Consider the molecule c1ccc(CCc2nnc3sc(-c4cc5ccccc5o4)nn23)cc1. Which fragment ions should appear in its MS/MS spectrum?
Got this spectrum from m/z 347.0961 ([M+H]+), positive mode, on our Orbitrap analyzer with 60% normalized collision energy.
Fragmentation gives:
157.039=100; 129.044=16; 161.005=11; 158.047=6; 256.042=6 = C12H8N4OS+; 91.054=5 = C7H7+; 175.009=5; 149.005=5; 216.059=4; 132.081=4; 121.010=3; 106.065=2
